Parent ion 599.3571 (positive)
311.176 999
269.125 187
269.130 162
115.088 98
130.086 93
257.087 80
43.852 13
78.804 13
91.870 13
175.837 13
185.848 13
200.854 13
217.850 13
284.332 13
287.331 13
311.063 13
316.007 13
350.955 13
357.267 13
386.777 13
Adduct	[2M+Na]+
Formula	C17H24N2O2
Smiles	O=C(NCCC1Cc2ccccc2C1)N1CCCC(O)C1
Instrument	Bruker timsTOF Pro 2
Collision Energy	60 eV
Ccs	231.5
